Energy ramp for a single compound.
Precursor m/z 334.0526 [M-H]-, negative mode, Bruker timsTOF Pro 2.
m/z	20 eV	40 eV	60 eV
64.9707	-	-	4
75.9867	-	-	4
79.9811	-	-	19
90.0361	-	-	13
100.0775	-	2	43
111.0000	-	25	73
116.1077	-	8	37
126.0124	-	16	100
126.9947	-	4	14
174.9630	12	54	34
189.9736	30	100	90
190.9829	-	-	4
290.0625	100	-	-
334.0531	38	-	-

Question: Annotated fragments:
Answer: 290.0625 C12H17ClNO3S-, 189.9736 C6H5ClNO2S-, 174.9630 C6H4ClO2S-, 126.9947 C6H4ClO-, 116.1077 C6H14NO-, 111.0000 C6H4Cl-, 100.0775 C5H10NO-, 79.9811 H2NO2S-
Question: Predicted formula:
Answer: C13H18ClNO5S
Question: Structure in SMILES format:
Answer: C(C)(C)C(C)(O)CNS(=O)(=O)c1cc(Cl)cc(C(=O)O)c1
Question: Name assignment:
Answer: 3-chloro-5-[(2-hydroxy-2,3-dimethylbutyl)sulfamoyl]benzoic acid
